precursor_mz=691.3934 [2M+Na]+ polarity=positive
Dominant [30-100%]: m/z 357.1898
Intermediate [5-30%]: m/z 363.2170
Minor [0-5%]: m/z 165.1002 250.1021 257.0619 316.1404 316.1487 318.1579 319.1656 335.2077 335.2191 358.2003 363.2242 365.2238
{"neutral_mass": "334.2005", "formula": "C17H26N4O3", "fragments": "357.1898 C17H26N4NaO3+", "smiles": "CNC(=O)C1CCN(C(=O)NCc2ccc(OC(C)C)nc2)CC1", "instrument": "Bruker timsTOF Pro 2", "collision_energy": "20/40/60 eV combined"}
